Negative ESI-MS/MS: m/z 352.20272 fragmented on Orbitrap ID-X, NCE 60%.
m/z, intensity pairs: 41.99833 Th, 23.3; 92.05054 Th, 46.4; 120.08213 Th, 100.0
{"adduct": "[M-H]-", "candidate_formulas": "C11H25F2N9O2 (+0.2 ppm), C21H27N3O2 (-0.9 ppm), C12H29FN7O2P (-1.3 ppm), C16H28ClN7 (+1.5 ppm); 14 CHNOPSFCl formulas within 5 ppm", "formula": "C21H27N3O2", "precursor_ion": "C21H26N3O2-", "diagnostic_ions": "41.99833 = cyanate", "smiles": "COc1ccccc1N1CCC(CNC(=O)c2cc3c([nH]2)CCCC3)C1"}
